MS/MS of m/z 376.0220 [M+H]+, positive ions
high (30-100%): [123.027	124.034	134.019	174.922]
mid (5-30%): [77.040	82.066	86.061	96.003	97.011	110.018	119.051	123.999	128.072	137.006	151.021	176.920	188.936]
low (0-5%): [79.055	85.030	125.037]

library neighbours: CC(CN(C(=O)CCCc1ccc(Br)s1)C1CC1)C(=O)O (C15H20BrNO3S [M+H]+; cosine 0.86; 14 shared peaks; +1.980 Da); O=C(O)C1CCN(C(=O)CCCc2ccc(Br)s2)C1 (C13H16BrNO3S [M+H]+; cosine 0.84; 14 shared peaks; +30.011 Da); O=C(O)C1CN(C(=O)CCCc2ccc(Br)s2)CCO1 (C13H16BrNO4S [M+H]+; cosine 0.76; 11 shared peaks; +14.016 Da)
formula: C14H18BrNO4S
precursor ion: C14H19BrNO4S+
fragments: 174.922 C5H4BrS+, 134.019 C8H6S+, 123.027 C7H7S+
smiles: O=C(O)CC1CN(C(=O)CCCc2ccc(Br)s2)CCO1
instrument: Bruker timsTOF Pro 2
collision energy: 60 eV
ccs: 171.6
